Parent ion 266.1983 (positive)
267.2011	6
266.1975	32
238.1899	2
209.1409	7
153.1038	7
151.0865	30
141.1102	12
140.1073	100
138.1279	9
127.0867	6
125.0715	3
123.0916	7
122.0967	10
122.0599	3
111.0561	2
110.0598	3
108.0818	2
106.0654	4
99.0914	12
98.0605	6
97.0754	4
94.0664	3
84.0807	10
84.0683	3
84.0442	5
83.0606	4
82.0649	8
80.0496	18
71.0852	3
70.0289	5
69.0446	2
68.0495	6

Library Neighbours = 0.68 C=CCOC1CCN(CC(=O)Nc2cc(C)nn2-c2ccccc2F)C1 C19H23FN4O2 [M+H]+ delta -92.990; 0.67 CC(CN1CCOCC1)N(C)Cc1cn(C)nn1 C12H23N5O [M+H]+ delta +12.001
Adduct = [M+H]+
Candidate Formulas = C13H23N5O (+2.9 ppm), C11H28N3O2P (-3.4 ppm), C12H28ClN3O (-4.0 ppm), C12H27NO5 (+7.9 ppm), C10H27N5OS (-9.8 ppm); 6 CHNOPSFCl formulas within 10 ppm
Formula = C13H23N5O
Smiles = CC(C)CCn1cc(C(=O)N2CCNC(C)C2)nn1
Instrument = Bruker timsTOF Pro 2
Collision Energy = stepped 20/40/60 eV
Ccs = 174.2
